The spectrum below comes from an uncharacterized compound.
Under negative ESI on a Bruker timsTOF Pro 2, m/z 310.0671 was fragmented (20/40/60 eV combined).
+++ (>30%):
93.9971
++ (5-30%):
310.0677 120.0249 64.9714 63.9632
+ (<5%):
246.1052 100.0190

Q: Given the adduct [M-H]-, what is the neutral mass? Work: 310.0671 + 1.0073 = 311.0744 Da.
Taking C13H14FN3O3S from the 61 candidates at 10 ppm (+1.2 ppm error, RDBE 8).
Formulas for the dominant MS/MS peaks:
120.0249 C7H3FN-, loss of C6H10N2O3S
100.0190 C7H2N-, loss of C6H11FN2O3S
93.9971 CH4NO2S-, loss of C12H9FN2O
64.9714 HO2S-, loss of C13H12FN3O
63.9632 O2S-, loss of C13H13FN3O
So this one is 1-(3-cyano-4-fluorobenzoyl)-N-methylpyrrolidine-3-sulfonamide, C13H14FN3O3S, with SMILES CNS(=O)(=O)C1CCN(C(=O)c2ccc(F)c(C#N)c2)C1.
